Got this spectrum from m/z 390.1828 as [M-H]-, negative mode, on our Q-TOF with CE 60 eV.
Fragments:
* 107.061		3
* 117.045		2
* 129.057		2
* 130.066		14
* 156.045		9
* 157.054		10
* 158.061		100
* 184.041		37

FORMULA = C23H25N3O3
SMILES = O=C(Cc1cc2ccccc2[nH]c1=O)Nc1ccccc1N1CCC(CO)CC1
